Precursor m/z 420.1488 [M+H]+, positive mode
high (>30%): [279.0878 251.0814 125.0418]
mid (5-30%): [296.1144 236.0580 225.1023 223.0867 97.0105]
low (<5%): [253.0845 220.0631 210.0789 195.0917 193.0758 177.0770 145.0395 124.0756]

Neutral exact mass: 419.1416
Determine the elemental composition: C22H21N5O2S
Exercise: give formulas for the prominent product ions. 296.1144 C15H14N5O2+; 279.0878 C15H11N4O2+; 125.0418 C7H9S+
Proposed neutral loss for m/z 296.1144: C7H8S
What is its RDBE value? 15
Structure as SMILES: c1(C(CC)NC(=O)c2nnn(-c3ccccc3OC)c2-c2ccccn2)cccs1
MS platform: Orbitrap ID-X
CE: NCE 30
